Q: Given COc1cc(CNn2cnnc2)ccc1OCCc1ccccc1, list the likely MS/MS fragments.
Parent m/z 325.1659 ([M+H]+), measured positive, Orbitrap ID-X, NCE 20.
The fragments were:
large: [256.1328 [C16H18NO2+]]
medium: [105.0698 [C8H9+]; 152.0705 [C8H10NO2+]]
